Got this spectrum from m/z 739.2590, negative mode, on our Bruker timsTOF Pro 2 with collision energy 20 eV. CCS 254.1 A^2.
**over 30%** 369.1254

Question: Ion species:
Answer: [2M-H]-
Question: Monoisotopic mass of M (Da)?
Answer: 370.1329
Question: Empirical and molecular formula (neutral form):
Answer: C20H19FN2O4
Question: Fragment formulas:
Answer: 369.1254 C20H18FN2O4-
